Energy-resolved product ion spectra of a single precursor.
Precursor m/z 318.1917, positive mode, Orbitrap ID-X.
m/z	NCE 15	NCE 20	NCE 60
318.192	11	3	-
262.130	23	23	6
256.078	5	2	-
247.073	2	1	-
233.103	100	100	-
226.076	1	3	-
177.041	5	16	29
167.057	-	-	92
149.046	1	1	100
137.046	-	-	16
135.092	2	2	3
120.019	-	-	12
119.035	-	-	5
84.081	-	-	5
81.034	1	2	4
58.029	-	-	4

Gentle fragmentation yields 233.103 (C11H13N4O2+) as the main ion, while stronger fragmentation makes 149.046 (C6H5N4O+) the main ion.
ADDUCT: [M+H]+
FRAGMENTS: 262.130 C12H16N5O2+; 233.103 C11H13N4O2+; 177.041 C7H5N4O2+; 149.046 C6H5N4O+; 137.046 C5H5N4O+; 120.019 C5H2N3O+
FORMULA: C16H23N5O2
SMILES: CC(C)(C)n1ncc2c(=O)n(CC(=O)NC3CCCC3)cnc21
